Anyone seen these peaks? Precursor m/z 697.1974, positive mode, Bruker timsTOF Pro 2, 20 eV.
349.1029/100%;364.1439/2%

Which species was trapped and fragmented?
[2M+H]+
Which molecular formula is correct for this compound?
C14H18F2N2O4S
